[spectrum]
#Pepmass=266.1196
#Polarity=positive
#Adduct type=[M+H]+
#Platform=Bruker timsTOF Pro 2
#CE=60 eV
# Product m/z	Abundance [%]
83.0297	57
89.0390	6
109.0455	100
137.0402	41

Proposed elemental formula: C14H16FNO3. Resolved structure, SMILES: Cc1ccc(C(=O)N2CCC(C)(C(=O)O)C2)c(F)c1.
